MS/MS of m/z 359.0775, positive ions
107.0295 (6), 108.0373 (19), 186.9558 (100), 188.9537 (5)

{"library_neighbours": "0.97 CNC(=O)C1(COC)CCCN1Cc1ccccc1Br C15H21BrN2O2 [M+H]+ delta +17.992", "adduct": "[M+H]+", "formula": "C15H20BrFN2O2", "smiles": "CNC(=O)C1(COC)CCCN1Cc1c(F)cccc1Br", "instrument": "Bruker timsTOF Pro 2", "collision_energy": "60 eV"}
